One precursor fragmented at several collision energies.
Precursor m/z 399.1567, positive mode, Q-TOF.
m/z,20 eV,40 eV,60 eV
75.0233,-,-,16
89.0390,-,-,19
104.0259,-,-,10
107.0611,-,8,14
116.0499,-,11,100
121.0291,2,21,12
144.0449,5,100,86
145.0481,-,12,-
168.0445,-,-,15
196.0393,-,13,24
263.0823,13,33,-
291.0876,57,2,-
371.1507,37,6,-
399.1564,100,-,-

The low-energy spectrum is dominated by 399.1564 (C22H19N6O2+), the high-energy spectrum by 116.0499 (C8H6N+).
Question: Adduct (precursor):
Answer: [M+H]+
Question: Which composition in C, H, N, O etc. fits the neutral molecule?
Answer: C22H18N6O2
Question: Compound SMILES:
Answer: O=C(NCc1ccncc1)c1ccc(NC(=O)c2cccc(-n3ccnn3)c2)cc1
